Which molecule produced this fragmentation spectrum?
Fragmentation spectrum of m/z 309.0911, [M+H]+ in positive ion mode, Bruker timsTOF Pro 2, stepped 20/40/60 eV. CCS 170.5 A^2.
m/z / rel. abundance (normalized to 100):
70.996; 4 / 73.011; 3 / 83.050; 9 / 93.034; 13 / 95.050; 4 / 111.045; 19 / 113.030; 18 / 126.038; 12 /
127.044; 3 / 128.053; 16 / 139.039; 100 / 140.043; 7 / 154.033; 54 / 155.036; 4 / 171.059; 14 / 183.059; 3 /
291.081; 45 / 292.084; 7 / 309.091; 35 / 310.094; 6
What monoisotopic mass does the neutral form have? 308.0831
Which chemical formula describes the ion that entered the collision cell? C14H17N2O4S+
Key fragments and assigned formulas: 291.081 C14H15N2O3S+, 171.059 C7H11N2OS+, 154.033 C7H8NOS+, 139.039 C7H7O3+, 128.053 C6H10NS+, 113.030 C5H7NS+, 111.045 C6H7O2+, 93.034 C6H5O+
What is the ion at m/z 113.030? C5H7NS+
NEUTRAL_LOSSES: H2O (water) to 291.081
Molecular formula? C14H16N2O4S
Rings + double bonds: 8
functional_groups: carboxylic acid, amide, furan, thiazole
Q: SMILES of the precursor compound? CCc1nc(C)c(C(=O)NCc2cc(C)c(C(=O)O)o2)s1
